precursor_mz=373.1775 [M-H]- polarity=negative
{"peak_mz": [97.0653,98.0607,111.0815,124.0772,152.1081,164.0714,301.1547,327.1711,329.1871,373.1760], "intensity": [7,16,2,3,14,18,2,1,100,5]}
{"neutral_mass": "374.1842", "formula": "C20H26N2O5", "fragments": "329.1871 C19H25N2O3-; 164.0714 C9H10NO2-; 98.0607 C5H8NO-", "neutral_losses": "CO2 (carbon dioxide) to 329.1871", "smiles": "CCOc1ccc(C(=O)N2CCC(NC(=O)C3(C(=O)O)CCC3)CC2)cc1", "instrument": "Bruker timsTOF Pro 2", "collision_energy": "20/40/60 eV combined", "ccs": "206.2"}
